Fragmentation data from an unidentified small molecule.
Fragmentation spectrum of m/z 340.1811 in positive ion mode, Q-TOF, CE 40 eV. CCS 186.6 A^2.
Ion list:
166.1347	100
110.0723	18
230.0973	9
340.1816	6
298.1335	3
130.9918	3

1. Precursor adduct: [M+H]+
2. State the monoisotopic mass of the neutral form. 339.1729
3. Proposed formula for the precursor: C15H26N5O2S+
4. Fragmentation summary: 230.0973 C9H16N3O2S+, 166.1347 C9H16N3+, 110.0723 C5H8N3+
5. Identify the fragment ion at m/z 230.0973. C9H16N3O2S+
6. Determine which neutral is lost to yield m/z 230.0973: C6H10N2
7. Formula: C15H25N5O2S
8. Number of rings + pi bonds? 6
9. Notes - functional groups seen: sulfonamide; pyrazole
10. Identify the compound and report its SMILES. CC(C)n1cc(S(=O)(=O)Nc2cc(CC(C)(C)C)nn2C)cn1
11. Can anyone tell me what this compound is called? N-[3-(2,2-dimethylpropyl)-1-methyl-1H-pyrazol-5-yl]-1-(propan-2-yl)-1H-pyrazole-4-sulfonamide
